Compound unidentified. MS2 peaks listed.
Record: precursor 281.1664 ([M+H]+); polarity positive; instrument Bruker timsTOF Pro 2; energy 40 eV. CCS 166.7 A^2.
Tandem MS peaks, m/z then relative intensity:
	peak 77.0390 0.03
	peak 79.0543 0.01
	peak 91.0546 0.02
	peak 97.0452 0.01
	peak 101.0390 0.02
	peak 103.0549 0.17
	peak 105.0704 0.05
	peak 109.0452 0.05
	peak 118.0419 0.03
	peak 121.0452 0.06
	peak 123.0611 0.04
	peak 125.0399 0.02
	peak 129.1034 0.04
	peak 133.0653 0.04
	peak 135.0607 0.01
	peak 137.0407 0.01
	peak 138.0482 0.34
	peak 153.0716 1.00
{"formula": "C15H21FN2O2", "name": "3-cyclopentyl-1-[1-(3-fluoro-4-methoxyphenyl)ethyl]urea", "smiles": "COc1ccc(C(C)NC(=O)NC2CCCC2)cc1F"}
